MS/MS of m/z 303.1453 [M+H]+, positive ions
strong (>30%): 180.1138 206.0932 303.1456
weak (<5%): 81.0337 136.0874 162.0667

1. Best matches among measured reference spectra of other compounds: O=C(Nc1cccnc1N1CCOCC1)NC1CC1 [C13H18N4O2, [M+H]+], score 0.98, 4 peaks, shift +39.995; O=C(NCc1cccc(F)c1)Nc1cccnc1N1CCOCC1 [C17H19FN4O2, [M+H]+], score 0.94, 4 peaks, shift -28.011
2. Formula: C15H18N4O3
3. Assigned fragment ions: 206.0932 C10H12N3O2+; 180.1138 C9H14N3O+; 162.0667 C8H8N3O+
4. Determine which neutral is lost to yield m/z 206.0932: C5H7NO
5. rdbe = 9
6. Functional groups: urea; pyridine; morpholine; furan
7. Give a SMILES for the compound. O=C(NCc1ccoc1)Nc1cccnc1N1CCOCC1
8. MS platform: Bruker timsTOF Pro 2
9. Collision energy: 20 eV
10. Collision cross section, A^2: 168.5
